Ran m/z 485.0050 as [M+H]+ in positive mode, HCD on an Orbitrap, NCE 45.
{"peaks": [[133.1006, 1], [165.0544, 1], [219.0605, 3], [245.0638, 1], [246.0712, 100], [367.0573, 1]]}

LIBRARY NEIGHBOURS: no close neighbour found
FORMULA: C19H12Cl2F2N4O3S
SMILES: Nc1ncc(C#Cc2c(F)ccc(NS(=O)(=O)c3cc(Cl)cc(CO)c3Cl)c2F)cn1
NAME: GCN2-IN-6
